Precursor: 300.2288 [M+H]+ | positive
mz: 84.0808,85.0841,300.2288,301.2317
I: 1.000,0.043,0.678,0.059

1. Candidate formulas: C15H29N3O3 (+2.1 ppm), C15H29F4N (-7.0 ppm), C8H26FN9O2 (+7.3 ppm); 5 CHNOPSFCl formulas within 10 ppm
2. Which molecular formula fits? C15H29N3O3
3. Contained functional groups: amide; alcohol; tertiary amine; piperazine; pyrrolidine
4. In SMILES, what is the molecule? CCOCC(O)CN1CCN(C(=O)C2CCCN2C)CC1
5. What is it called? 1-ethoxy-3-[4-(1-methylpyrrolidine-2-carbonyl)piperazin-1-yl]propan-2-ol
6. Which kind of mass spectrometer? Bruker timsTOF Pro 2
7. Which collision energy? 20 eV
8. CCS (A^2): 180.9
